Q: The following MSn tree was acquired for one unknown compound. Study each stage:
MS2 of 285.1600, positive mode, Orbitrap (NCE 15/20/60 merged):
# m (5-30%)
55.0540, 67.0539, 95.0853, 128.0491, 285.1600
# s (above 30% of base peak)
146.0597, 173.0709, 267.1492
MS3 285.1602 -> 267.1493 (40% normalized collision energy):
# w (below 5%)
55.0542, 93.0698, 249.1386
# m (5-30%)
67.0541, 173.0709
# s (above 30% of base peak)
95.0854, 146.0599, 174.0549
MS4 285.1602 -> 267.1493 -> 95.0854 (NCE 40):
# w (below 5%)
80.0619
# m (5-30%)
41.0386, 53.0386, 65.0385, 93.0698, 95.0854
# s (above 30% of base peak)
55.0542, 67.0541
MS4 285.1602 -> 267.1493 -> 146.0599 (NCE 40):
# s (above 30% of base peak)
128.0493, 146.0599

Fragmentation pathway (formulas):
C17H21N2O2+ -(H2O)-> C17H19N2O+ -(C10H8N2O)-> C7H11+
1. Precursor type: [M+H]+
2. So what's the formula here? C17H20N2O2
3. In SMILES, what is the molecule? C1CCCCC1(O)CNC(=O)c1ccc2ccccc2n1
